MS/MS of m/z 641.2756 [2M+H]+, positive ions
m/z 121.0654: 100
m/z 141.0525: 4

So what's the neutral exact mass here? 320.1336
Q: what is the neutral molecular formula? C17H18F2N2O2
Structure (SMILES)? COc1ccc(CNC(=O)NC(C)c2ccc(F)cc2F)cc1
Identity: 1-[1-(2,4-difluorophenyl)ethyl]-3-[(4-methoxyphenyl)methyl]urea
Which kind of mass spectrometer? Bruker timsTOF Pro 2
Which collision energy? 60 eV
CCS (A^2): 246.1
